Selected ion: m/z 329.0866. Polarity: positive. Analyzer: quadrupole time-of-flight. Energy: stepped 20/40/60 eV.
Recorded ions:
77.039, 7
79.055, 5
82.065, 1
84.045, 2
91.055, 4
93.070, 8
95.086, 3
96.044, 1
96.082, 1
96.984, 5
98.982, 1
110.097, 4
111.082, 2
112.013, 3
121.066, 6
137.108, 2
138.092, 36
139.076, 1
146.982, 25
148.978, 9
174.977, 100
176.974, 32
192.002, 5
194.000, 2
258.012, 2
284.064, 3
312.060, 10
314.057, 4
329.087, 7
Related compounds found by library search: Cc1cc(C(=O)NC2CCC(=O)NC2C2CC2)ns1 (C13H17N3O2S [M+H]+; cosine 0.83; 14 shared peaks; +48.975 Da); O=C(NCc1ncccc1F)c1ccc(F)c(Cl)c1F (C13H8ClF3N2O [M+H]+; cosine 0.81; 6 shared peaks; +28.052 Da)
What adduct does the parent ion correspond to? [M+H]+
Neutral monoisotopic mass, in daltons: 328.0790
Proposed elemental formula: C15H15ClF2N2O2
Which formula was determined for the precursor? C15H16ClF2N2O2+
Major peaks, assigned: 312.060 C15H13ClF2NO2+, 192.002 C7H5ClF2NO+, 174.977 C7H2ClF2O+, 146.982 C6H2ClF2+, 77.039 C6H5+
Top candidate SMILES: O=C1CCC(NC(=O)c2c(F)ccc(F)c2Cl)C(C2CC2)N1
